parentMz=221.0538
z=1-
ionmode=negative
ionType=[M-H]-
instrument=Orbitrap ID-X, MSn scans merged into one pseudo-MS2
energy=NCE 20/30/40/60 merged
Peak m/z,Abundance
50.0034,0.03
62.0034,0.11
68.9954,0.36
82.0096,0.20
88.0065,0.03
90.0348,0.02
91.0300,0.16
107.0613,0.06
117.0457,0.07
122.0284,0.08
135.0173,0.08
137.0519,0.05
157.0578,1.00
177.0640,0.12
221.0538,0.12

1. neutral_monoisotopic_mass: 222.0616
2. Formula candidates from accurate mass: C6H14N4OS2 (+0.8 ppm), C8H9F3N2O2 (-2.4 ppm), C11H8F2N2O (+2.7 ppm); 5 CHNOPSFCl formulas within 5 ppm
3. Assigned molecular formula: C8H9F3N2O2
4. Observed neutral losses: CO2 (carbon dioxide) to 177.0640
5. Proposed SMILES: OC(=O)C(CC)n1ccc(C(F)(F)F)n1
